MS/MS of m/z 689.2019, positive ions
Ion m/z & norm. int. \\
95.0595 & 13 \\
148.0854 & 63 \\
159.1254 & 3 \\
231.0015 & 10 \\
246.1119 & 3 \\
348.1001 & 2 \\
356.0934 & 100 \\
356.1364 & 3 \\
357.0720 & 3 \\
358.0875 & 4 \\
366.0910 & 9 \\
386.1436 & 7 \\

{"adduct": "[2M+Na]+", "formula": "C15H16FN5OS", "groups": "urea; benzene ring; pyrazole; thiazole; aryl fluoride", "smiles": "n1(C)cc(CN(C)C(=O)Nc2nc3cc(F)c(C)cc3s2)cn1", "instrument": "Bruker timsTOF Pro 2", "collision_energy": "60 eV", "ccs": "254.6"}
